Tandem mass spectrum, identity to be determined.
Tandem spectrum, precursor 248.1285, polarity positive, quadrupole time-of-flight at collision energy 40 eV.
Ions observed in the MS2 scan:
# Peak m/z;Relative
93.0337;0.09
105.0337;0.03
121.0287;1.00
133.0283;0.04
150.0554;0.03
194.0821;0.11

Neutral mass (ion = [M+H]+): 248.1285 - 1.0073 = 247.1212 Da.
10 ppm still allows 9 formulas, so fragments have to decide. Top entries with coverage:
C7H17N7OS -1.2 ppm, 15%
C14H17NO3 +1.5 ppm, 97%
C7H14FN7O2 +7.8 ppm, 13%
The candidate C14H17NO3 wins on explained fragment intensity; error +1.5 ppm, RDBE 7.
What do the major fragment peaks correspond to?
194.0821 C10H12NO3+, loss of C4H6
150.0554 C8H8NO2+, loss of C6H10O
133.0283 C8H5O2+, loss of C6H13NO
121.0287 C7H5O2+, loss of C7H13NO
93.0337 C6H5O+, loss of C8H13NO2
Candidate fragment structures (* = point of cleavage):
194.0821 *Oc1ccccc1C(=O)N1CC(O)C1
133.0283 *COc1ccccc1C(*)=O
121.0287 *Oc1ccccc1C(*)=O
93.0337 *Oc1ccccc1*
Final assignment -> 1-[2-(cyclopropylmethoxy)benzoyl]azetidin-3-ol, C14H17NO3, O=C(c1ccccc1OCC1CC1)N1CC(O)C1
